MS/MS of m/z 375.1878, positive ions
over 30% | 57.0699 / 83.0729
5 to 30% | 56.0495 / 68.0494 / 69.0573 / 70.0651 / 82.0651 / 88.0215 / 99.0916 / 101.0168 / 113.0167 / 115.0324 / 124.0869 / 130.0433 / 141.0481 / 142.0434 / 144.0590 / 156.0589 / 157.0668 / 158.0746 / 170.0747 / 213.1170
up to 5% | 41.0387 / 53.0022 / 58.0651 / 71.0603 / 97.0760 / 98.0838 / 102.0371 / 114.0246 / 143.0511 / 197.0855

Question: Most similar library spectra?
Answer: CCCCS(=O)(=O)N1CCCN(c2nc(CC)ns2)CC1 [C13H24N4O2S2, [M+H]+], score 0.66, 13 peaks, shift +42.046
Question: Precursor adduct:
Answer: [M+H]+
Question: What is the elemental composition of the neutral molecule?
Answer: C16H30N4O2S2
Question: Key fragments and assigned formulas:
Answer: 157.0668 C6H11N3S+; 156.0589 C6H10N3S+; 141.0481 C6H9N2S+; 115.0324 C4H7N2S+; 83.0729 C5H9N+; 82.0651 C5H8N+; 68.0494 C4H6N+; 57.0699 C4H9+
Question: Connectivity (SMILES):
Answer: CCc1nsc(N2CCCN(S(=O)(=O)CCCC(C)(C)C)CC2)n1
Question: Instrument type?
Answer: Orbitrap ID-X
Question: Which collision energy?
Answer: NCE 60%
